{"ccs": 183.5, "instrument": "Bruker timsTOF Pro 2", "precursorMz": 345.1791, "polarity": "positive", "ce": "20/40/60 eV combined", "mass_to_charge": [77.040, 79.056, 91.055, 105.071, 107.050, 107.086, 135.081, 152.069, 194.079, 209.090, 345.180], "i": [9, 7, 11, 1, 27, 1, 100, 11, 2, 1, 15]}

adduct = [M+H]+
neutral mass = 344.1712
precursor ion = C17H24F3N2O2+
formula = C17H23F3N2O2
groups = amide; secondary amine; benzene ring; piperidine; trifluoromethyl
smiles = CCOc1cccc(CNC2CCC(C(F)(F)F)N(C(C)=O)C2)c1
name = 1-(5-{[(3-ethoxyphenyl)methyl]amino}-2-(trifluoromethyl)piperidin-1-yl)ethan-1-one
